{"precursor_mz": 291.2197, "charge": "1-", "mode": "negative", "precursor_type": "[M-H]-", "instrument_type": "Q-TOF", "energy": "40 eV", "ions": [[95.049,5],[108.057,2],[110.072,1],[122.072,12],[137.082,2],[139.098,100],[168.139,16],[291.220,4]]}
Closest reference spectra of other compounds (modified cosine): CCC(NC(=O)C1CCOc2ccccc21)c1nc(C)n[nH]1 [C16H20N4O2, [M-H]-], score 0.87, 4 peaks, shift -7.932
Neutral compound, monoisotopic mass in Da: 292.2263
Molecular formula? C16H28N4O
Precursor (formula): C16H27N4O-
Count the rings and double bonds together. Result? 5
Write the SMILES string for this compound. C(CCNC(=O)C1CCC(C(C)C)CC1)c1n[nH]c(C)n1
State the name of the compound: (1r,4r)-N-[3-(5-methyl-1H-1,2,4-triazol-3-yl)propyl]-4-(propan-2-yl)cyclohexane-1-carboxamide
